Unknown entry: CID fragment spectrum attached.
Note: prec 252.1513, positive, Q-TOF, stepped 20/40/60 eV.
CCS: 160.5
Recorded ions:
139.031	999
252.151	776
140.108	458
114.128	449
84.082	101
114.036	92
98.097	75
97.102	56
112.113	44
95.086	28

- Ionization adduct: [M+H]+
- Molecular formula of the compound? C13H18FN3O
- 2D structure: CC1CCCN(C(=O)Nc2ccncc2F)CC1
